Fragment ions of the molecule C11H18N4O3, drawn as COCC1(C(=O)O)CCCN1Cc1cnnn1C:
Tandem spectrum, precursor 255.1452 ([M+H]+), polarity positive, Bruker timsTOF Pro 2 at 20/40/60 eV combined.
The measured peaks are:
mz,intensity
82.0659,206
84.0563,80
85.0646,28
96.0814,255
110.0607,32
114.0918,686
144.1024,126
172.0977,999
255.1457,376
Collision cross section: 153.3
